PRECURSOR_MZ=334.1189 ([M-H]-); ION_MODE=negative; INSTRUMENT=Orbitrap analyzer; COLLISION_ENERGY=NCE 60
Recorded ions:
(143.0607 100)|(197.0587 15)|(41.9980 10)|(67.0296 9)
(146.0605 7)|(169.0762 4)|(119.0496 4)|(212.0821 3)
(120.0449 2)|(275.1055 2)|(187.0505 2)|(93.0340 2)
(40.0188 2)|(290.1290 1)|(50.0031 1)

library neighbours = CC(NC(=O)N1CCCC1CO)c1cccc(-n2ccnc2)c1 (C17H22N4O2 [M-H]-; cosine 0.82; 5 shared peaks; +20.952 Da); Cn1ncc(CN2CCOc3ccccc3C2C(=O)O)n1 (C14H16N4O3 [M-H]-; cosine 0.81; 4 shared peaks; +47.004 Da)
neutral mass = 335.1270
formula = C19H17N3O3
diagnostic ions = 41.9980 = cyanate
groups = carboxylic acid; amide; benzene ring; imidazole
smiles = c1cn(-c2ccc(C(C)NC(=O)c3ccccc3C(=O)O)cc2)cn1
